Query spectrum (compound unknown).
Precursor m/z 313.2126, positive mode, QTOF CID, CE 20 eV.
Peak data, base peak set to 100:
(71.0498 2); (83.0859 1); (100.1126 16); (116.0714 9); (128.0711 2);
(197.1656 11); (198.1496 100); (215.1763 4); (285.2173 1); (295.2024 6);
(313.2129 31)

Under [M+H]+, neutral M equals 313.2126 - 1.0073 = 312.2053 Da.
Considering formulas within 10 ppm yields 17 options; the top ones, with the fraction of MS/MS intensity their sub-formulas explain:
C16H28N2O4 +1.3 ppm, 100%
C10H29N6O3P +4.6 ppm, 96%
C12H24N8O2 +9.9 ppm, 96%
Most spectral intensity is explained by C16H28N2O4; it sits at +1.3 ppm with RDBE 4.
Main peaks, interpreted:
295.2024 C16H27N2O3+, loss of water (H2O)
198.1496 C11H20NO2+, loss of C5H9NO2
197.1656 C11H21N2O+, loss of C5H8O3
116.0714 C5H10NO2+, loss of C11H19NO2
100.1126 C6H14N+, loss of C10H15NO4
With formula C16H28N2O4, the structure that explains the spectrum is CCCC(C)(CNC(=O)C1CCCO1)NC(=O)C1CCCO1.
